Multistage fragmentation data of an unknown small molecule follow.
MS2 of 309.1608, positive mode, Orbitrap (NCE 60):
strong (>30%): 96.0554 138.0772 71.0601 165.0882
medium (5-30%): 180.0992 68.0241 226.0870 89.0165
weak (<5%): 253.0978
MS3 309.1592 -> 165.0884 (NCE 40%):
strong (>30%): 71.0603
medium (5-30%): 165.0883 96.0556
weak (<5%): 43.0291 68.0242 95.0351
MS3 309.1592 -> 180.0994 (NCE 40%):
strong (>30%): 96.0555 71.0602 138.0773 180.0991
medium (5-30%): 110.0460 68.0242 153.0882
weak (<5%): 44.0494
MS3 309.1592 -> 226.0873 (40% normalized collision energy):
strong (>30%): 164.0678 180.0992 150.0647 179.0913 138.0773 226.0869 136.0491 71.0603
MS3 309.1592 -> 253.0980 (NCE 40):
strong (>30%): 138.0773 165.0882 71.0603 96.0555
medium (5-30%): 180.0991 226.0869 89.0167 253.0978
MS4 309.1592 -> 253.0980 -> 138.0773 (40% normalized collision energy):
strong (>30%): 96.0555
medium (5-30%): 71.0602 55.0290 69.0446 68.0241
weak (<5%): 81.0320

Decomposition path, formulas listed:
C12H21N8S+ -(C4H8)-> C8H13N8S+ -(C3H5N3S)-> C5H8N5+
Adduct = [M+H]+
Formula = C12H20N8S
Smiles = CCC(C)Nc1nc(N(C)C)nc(-n2cnc(SC)n2)n1
Name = N4-(BUTAN-2-YL)-N2,N2-DIMETHYL-6-[3-(METHYLSULFANYL)-1H-1,2,4-TRIAZOL-1-YL]-1,3,5-TRIAZINE-2,4-DIAMINE
